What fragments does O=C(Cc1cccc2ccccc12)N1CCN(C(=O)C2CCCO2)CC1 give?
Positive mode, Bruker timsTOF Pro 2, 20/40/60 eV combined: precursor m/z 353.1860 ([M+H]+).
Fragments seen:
71.050:4 87.092:18 115.055:7 141.071:66 157.134:3 185.129:100 255.150:17 353.186:71
Collision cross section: 182.2
